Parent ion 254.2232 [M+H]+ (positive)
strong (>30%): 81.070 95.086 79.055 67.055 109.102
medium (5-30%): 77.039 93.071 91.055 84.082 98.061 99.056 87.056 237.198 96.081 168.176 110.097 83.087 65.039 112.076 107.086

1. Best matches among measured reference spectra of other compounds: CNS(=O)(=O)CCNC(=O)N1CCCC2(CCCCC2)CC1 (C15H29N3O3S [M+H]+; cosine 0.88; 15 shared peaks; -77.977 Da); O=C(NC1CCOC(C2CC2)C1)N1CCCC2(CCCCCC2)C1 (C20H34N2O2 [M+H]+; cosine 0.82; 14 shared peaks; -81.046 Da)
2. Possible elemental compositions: C14H27N3O (+2.0 ppm), C7H24FN9 (+8.1 ppm)
3. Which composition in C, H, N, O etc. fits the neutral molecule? C14H27N3O
4. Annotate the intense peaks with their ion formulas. 95.086 C7H11+; 81.070 C6H9+; 79.055 C6H7+
5. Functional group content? primary amine; urea
6. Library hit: N-(2-aminoethyl)-9-azaspiro[5.6]dodecane-9-carboxamide
7. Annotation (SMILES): NCCNC(=O)N1CCCC2(CCCCC2)CC1
8. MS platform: Bruker timsTOF Pro 2
9. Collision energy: 60 eV
10. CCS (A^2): 167.5
